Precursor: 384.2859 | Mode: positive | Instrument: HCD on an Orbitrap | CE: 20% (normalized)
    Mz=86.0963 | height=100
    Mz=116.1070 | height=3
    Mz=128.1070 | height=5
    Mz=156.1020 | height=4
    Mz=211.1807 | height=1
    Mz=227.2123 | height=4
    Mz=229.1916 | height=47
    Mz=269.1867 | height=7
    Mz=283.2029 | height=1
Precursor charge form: [M+H]+
Q: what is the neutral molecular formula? C20H37N3O4
Fragmentation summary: 269.1867 C14H25N2O3+; 229.1916 C12H25N2O2+; 86.0963 C5H12N+
Compound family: Amino acids, peptides, and analogues
Give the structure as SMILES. CCCCC(C=O)NC(=O)C(CC(C)C)NC(=O)C(CC(C)C)NC(C)=O
What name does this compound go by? Calpain inhibitor I
